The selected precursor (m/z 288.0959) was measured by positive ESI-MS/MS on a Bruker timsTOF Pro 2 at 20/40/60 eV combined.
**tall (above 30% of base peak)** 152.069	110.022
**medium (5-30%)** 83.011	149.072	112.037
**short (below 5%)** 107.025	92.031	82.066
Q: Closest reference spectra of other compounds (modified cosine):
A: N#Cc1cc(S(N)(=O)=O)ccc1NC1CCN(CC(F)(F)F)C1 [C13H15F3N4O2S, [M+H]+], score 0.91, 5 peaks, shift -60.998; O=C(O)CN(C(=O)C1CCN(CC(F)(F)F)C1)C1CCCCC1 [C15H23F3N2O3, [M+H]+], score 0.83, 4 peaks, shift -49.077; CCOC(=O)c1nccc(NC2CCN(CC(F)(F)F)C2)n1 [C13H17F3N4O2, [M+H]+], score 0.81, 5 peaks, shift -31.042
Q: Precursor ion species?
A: [M+H]+
Q: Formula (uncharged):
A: C12H12F3N3O2
Q: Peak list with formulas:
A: 152.069 C6H9F3N+; 112.037 C3H5F3N+; 110.022 C3H3F3N+; 83.011 C2H2F3+
Q: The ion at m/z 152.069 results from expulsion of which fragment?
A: C6H4N2O2
Q: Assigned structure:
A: FC(F)(F)CN(Cc1nc(-c2ccco2)no1)C1CC1
